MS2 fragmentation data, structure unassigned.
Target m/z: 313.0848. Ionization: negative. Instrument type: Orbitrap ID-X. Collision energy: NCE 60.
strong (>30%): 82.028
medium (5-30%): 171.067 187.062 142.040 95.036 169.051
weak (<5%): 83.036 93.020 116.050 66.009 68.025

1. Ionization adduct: [M-H]-
2. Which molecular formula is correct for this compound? C16H15ClN4O
3. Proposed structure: c1ccc(CNc2ncn[nH]2)c(OCc2cccc(Cl)c2)c1
